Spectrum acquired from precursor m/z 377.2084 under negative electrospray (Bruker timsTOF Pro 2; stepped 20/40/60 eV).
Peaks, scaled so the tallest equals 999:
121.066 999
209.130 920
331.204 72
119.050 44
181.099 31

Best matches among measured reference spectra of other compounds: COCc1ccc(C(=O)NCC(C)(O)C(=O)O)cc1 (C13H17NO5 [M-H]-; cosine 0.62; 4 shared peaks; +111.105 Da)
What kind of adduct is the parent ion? [M+HCOO]-
MONOISOTOPIC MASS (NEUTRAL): 332.2100
Best-fit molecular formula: C19H28N2O3
What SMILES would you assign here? CCNC(=O)C1(NC(=O)CCOc2ccc(C)c(C)c2)CCCC1
